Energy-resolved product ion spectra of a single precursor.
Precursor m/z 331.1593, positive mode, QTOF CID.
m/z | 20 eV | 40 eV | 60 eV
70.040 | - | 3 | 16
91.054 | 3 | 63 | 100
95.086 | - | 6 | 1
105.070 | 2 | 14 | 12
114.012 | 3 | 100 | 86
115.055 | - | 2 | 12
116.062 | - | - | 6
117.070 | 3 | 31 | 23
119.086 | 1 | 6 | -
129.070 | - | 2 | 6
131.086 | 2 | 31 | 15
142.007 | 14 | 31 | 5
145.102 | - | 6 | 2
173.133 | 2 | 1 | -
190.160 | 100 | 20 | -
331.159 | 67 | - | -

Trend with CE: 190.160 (C13H20N+) dominant early, 91.054 (C7H7+) dominant late.
Adduct: [M+H]+
Fragments: 190.160 C13H20N+; 142.007 C4H4N3OS+; 131.086 C10H11+; 117.070 C9H9+; 115.055 C9H7+; 114.012 C3H4N3S+; 105.070 C8H9+; 91.054 C7H7+
Formula: C17H22N4OS
Smiles: CCC(c1ccccc1)C1CCCN1C(=O)CSc1nnc[nH]1
Name: 1-[2-(1-phenylpropyl)pyrrolidin-1-yl]-2-(4H-1,2,4-triazol-3-ylsulfanyl)ethan-1-one
